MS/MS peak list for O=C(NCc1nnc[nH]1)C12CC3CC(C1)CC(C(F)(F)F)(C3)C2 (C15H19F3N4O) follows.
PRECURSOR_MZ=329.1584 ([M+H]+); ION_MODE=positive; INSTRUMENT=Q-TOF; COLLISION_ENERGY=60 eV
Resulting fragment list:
91.055 (rel. 8.8), 93.070 (rel. 10.8), 107.086 (rel. 18.9), 127.036 (rel. 47.2) "C7H5F2+", 135.042 (rel. 17.5), 141.051 (rel. 51.2) "C8H7F2+", 147.042 (rel. 47.5) "C7H6F3+", 149.058 (rel. 14.2) "C7H8F3+", 155.067 (rel. 15.9) "C9H9F2+", 161.057 (rel. 73.8) "C8H8F3+", 175.073 (rel. 22.5) "C9H10F3+", 203.104 (rel. 100.0) "C11H14F3+"
